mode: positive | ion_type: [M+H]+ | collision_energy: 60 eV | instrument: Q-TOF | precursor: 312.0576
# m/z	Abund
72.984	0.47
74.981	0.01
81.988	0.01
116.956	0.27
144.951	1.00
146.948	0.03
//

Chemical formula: C13H14ClN3O2S
Give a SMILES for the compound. Cc1noc(C2CCN(C(=O)c3ccc(Cl)s3)CC2)n1
Name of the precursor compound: 1-(5-chlorothiophene-2-carbonyl)-4-(3-methyl-1,2,4-oxadiazol-5-yl)piperidine
